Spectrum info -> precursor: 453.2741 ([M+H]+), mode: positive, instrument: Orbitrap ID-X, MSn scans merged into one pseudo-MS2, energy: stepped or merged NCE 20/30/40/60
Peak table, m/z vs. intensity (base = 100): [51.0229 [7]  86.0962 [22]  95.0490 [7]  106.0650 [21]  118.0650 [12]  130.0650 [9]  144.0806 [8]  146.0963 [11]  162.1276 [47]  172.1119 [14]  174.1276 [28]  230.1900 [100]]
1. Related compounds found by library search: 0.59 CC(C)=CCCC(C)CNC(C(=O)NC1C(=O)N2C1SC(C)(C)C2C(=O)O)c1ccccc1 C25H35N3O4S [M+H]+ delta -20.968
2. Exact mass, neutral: 452.2675
3. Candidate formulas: C27H36N2O4 (-1.5 ppm), C27H39ClF2O (+2.4 ppm), C14H35F3N8O5 (-3.2 ppm), C25H35F3N2O2 (+3.9 ppm); 43 CHNOPSFCl formulas within 5 ppm
4. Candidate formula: C27H36N2O4
5. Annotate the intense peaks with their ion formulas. 230.1900 C16H24N+; 174.1276 C12H16N+; 162.1276 C11H16N+; 106.0650 C7H8N+; 86.0962 C5H12N+
6. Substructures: carboxylic acid; amide; aniline nitrogen; benzene ring; piperidine
7. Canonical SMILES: CCOc1cc(CC(=O)NC(CC(C)C)c2ccccc2N2CCCCC2)ccc1C(=O)O
8. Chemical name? Repaglinide
9. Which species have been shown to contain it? Salvia regla
